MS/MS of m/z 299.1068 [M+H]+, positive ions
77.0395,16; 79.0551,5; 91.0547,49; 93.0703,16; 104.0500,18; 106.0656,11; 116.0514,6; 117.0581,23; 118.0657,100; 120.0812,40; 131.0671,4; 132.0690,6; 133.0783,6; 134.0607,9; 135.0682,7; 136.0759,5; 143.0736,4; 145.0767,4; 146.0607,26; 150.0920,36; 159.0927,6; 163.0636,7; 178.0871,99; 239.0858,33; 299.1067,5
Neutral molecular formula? C13H18N2O4S
Give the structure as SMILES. COC(=O)CNc1cccc(S(=O)(=O)NC2CC2)c1C
Instrument: Bruker timsTOF Pro 2
Energy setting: stepped 20/40/60 eV
CCS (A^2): 171.6
